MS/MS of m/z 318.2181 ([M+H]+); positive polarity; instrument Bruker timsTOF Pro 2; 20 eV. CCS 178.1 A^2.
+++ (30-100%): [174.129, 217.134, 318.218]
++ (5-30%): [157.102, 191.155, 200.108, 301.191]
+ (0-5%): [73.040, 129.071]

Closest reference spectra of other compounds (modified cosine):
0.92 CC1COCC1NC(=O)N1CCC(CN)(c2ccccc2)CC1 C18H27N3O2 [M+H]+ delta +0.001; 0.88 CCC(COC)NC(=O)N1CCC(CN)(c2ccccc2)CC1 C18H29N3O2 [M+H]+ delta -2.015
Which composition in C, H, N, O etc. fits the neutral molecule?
C18H27N3O2
Report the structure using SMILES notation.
NCC1(c2ccccc2)CCN(C(=O)NC2CCCOC2)CC1
